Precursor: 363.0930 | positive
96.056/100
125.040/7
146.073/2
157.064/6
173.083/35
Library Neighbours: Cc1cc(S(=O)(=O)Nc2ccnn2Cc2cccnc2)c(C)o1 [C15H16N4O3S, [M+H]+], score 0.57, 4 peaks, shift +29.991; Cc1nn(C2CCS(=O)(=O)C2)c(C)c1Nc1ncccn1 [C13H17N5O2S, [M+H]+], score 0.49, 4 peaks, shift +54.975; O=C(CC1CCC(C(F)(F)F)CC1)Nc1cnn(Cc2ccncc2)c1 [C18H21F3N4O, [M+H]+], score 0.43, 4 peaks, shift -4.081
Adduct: [M+H]+
Candidate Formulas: C10H14F4N4O6 (+2.1 ppm), C16H15FN4O3S (+2.3 ppm), C18H13F3N2O3 (-5.8 ppm); 130 CHNOPSFCl formulas within 10 ppm
Formula: C16H15FN4O3S
Fragments: 125.040 C7H6FO+; 96.056 C4H6N3+
Smiles: COc1cc(S(=O)(=O)Nc2ccnn2Cc2ccccn2)ccc1F
Instrument: Bruker timsTOF Pro 2
Collision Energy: 40 eV
Ccs: 177.9
